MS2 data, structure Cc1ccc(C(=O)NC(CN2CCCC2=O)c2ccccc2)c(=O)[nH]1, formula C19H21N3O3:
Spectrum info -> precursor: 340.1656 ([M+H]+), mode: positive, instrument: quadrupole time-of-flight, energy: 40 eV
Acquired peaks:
188.1077 100 C12H14NO+
136.0402 18 C7H6NO2+
170.0971 15 C12H12N+
160.1127 13 C11H14N+
120.0817 12 C8H10N+
105.0704 7 C8H9+
91.0551 4 C7H7+
132.0829 4 C9H10N+
CCS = 180.4
